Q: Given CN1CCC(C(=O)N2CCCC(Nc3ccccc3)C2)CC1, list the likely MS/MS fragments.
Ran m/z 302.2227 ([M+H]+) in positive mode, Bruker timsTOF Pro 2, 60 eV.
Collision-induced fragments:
70.0653:35 93.0578:79 96.0809:22 98.0606:25 98.0969:99 107.0732:22 108.0813:100 126.0920:98
Ion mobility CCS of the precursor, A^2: 172.2
